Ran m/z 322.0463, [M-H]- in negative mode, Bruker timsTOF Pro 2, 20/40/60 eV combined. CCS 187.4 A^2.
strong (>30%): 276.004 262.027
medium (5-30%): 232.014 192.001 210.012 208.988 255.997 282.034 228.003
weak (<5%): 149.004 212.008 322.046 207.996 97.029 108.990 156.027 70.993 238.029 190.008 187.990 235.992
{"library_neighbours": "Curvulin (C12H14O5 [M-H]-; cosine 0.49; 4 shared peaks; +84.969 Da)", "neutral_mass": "323.0536", "formula": "C13H13ClF3NO3", "rdbe": "6", "smiles": "FC(F)(F)CC(=O)NC(C(=O)OCC)c1ccc(Cl)cc1", "name": "ethyl 2-(4-chlorophenyl)-2-(3,3,3-trifluoropropanamido)acetate"}
